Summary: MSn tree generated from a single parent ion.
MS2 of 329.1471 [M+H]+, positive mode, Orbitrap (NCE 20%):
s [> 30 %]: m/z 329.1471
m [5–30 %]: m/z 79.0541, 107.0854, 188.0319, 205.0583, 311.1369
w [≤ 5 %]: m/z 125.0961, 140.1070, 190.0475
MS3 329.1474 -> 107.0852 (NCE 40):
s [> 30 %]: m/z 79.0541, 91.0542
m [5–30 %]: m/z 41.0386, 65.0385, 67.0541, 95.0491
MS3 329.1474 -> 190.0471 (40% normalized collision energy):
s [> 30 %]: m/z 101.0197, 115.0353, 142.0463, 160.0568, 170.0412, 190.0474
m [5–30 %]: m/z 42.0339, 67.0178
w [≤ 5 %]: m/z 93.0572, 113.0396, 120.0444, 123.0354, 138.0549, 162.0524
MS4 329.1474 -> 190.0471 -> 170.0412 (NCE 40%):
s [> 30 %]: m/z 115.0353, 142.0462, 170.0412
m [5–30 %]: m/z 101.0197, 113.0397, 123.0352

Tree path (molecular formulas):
C16H20F3N2O2+ -(C8H9F3N2O2)-> C8H11+
C16H20F3N2O2+ -(C8H13NO)-> C8H7F3NO+ -(FH)-> C8H6F2NO+
{"formula": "C16H19F3N2O2", "smiles": "Cc1nc(C(F)(F)F)ccc1C(=O)N1CCC(O)C12CCCC2"}
